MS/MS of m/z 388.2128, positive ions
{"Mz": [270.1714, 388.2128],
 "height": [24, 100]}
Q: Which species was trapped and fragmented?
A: [M+H]+
Q: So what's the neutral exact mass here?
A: 387.2059
Q: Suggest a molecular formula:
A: C23H25N5O
Q: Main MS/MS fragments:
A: 270.1714 C15H20N5+
Q: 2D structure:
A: Cc1ccc(Nc2ccc(N3CCN(C(=O)Cc4ccccc4)CC3)nn2)cc1
Q: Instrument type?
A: Orbitrap ID-X
Q: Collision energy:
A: 20% (normalized)
